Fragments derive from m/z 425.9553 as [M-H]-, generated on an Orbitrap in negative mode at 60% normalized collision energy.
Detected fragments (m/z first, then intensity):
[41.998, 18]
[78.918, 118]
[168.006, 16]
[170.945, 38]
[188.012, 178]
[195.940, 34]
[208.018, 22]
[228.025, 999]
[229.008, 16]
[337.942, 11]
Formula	C15H8BrF6NO2
Smiles	c1(Br)ccc(O)c(C(=O)Nc2cc(C(F)(F)F)ccc2C(F)(F)F)c1
